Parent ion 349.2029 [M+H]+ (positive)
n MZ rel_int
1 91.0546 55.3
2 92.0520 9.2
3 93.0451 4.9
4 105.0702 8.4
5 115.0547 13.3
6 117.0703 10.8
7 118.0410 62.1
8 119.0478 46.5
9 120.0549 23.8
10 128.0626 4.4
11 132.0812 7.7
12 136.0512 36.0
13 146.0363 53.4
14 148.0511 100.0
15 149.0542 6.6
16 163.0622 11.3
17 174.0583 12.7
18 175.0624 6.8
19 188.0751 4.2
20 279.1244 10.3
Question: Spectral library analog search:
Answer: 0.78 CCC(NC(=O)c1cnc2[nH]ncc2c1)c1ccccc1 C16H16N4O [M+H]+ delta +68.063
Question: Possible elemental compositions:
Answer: C18H25FN4O2 (-1.5 ppm), C21H24N4O (+1.8 ppm), C21H32S2 (+3.1 ppm), C10H24N10O4 (-7.4 ppm); 34 CHNOPSFCl formulas within 10 ppm
Question: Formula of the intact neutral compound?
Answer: C21H24N4O
Question: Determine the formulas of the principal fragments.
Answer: 148.0511 C7H6N3O+, 146.0363 C7H4N3O+, 120.0549 C6H6N3+, 118.0410 C6H4N3+, 91.0546 C7H7+
Question: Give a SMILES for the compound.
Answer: CC(C)n1ncc2cc(C(=O)NCC3(c4ccccc4)CCC3)cnc21
Question: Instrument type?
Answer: Bruker timsTOF Pro 2
Question: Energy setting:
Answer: 60 eV
Question: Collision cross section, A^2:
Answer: 190.3
